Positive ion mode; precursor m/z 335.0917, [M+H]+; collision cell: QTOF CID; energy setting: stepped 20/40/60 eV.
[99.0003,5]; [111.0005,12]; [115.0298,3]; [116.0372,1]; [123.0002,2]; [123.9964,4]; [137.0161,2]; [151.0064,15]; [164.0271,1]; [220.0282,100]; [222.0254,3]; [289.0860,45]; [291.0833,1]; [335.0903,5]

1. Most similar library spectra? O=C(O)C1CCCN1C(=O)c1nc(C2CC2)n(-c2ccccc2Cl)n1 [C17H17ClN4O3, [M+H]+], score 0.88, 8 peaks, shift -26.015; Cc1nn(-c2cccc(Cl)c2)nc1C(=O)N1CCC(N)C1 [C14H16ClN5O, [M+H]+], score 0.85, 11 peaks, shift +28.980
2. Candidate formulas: C21H18S2 (-1.7 ppm), C15H15ClN4O3 (+3.5 ppm), C12H19Cl2F3N2O (+5.3 ppm), C9H16ClN8O2P (+6.5 ppm); 99 CHNOPSFCl formulas within 10 ppm
3. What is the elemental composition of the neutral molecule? C15H15ClN4O3
4. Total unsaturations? 10
5. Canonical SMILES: n1c(C)c(C(=O)N2CCCC2C(=O)O)nn1-c1cccc(Cl)c1
